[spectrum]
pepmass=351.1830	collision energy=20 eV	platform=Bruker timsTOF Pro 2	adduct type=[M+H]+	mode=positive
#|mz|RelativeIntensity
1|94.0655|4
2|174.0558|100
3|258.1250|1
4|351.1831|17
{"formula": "C20H22N4O2", "precursor_ion": "C20H23N4O2+", "groups": "amide; lactam; tertiary amine; benzene ring; pyridine; piperazine", "smiles": "O=C1CCc2cc(C(=O)N3CCN(Cc4cccnc4)CC3)ccc2N1", "name": "6-{4-[(pyridin-3-yl)methyl]piperazine-1-carbonyl}-1,2,3,4-tetrahydroquinolin-2-one"}
